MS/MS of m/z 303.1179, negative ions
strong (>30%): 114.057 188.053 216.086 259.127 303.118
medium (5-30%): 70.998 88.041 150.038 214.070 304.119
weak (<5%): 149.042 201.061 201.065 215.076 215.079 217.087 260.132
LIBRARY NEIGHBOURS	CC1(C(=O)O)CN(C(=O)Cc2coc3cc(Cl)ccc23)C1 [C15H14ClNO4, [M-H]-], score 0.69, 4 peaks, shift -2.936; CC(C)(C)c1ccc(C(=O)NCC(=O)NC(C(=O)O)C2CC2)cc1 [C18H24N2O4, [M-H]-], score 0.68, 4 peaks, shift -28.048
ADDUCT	[M-H]-
NEUTRAL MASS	304.1245
CANDIDATE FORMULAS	C24H16 (-0.1 ppm), C16H20N2O2S (+2.1 ppm), C11H18F2N6S (-9.8 ppm); 43 CHNOPSFCl formulas within 10 ppm
FORMULA	C16H20N2O2S
NEUTRAL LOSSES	CO2 (carbon dioxide) to 259.127
RDBE	8
GROUPS	carboxylic acid; tertiary amine; benzene ring; thiazole
SMILES	Cc1ccc(-c2nc(C)c(C(C)N(C)CC(=O)O)s2)cc1
NAME	2-[methyl({1-[4-methyl-2-(4-methylphenyl)-1,3-thiazol-5-yl]ethyl})amino]acetic acid
INSTRUMENT	Bruker timsTOF Pro 2
COLLISION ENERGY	20 eV
CCS	185.7
